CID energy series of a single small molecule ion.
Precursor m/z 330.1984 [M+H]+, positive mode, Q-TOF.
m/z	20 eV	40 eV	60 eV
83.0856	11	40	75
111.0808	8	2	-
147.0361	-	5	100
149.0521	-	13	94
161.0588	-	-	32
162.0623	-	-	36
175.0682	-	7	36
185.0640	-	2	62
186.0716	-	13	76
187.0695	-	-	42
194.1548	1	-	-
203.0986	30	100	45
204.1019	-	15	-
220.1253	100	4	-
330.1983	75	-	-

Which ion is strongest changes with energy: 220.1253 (C12H15FN3+) at the low end, 147.0361 (C8H4FN2+) at the high end.
Which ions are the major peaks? 220.1253 C12H15FN3+, 203.0986 C12H12FN2+, 186.0716 C12H9FN+, 185.0640 C12H8FN+, 175.0682 C10H8FN2+, 149.0521 C8H6FN2+, 147.0361 C8H4FN2+, 83.0856 C6H11+
Top-ranked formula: C19H24FN3O
Canonical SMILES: N#Cc1cc(F)ccc1N1CCC(NC(=O)CC2CCCC2)CC1
